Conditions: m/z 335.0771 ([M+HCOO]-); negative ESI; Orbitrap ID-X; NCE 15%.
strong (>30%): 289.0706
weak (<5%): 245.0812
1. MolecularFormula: C15H14O6
2. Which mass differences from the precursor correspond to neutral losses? CH2O2 (formic acid from the adduct) to 289.0706
3. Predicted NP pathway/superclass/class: Shikimates and Phenylpropanoids > Flavonoids
4. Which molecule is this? (+)-catechin
5. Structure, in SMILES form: Oc1cc(O)c2c(c1)OC(c1ccc(O)c(O)c1)C(O)C2
